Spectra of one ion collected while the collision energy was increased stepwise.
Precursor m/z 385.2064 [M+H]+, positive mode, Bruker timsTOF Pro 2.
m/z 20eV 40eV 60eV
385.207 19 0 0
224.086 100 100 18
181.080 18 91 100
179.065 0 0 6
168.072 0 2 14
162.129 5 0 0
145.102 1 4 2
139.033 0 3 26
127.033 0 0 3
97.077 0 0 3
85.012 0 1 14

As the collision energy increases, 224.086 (C10H14N3OS+) gives way to 181.080 (C9H13N2S+) as the dominant ion.
Chemical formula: C21H28N4OS
Top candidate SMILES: Cc1ccc(CC2CN(C(=O)NCCc3csc(N4CCCC4)n3)C2)cc1
Compound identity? 3-[(4-methylphenyl)methyl]-N-{2-[2-(pyrrolidin-1-yl)-1,3-thiazol-4-yl]ethyl}azetidine-1-carboxamide
